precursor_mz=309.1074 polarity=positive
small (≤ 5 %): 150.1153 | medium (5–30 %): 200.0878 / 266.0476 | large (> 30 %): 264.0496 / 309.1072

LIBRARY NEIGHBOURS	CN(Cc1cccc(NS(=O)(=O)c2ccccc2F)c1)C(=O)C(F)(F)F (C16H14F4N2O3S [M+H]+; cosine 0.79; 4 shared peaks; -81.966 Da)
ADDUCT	[M+H]+
FORMULA	C15H17FN2O2S
FRAGMENTS	264.0496 C13H11FNO2S+; 150.1153 C9H14N2+
SMILES	c1(NS(=O)(=O)c2cccc(F)c2)cccc(CN(C)C)c1
INSTRUMENT	Bruker timsTOF Pro 2
COLLISION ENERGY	20 eV
CCS	171.0
